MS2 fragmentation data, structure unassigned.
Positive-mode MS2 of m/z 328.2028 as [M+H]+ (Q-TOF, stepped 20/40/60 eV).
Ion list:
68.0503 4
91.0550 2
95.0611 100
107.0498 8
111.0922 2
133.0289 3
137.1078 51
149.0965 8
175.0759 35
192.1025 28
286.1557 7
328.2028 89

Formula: C19H25N3O2
Name: 3,3-dimethyl-N-{1-[1-(propan-2-yl)-1H-pyrazol-4-yl]ethyl}-2,3-dihydro-1-benzofuran-5-carboxamide
Smiles: CC(NC(=O)c1ccc2c(c1)C(C)(C)CO2)c1cnn(C(C)C)c1
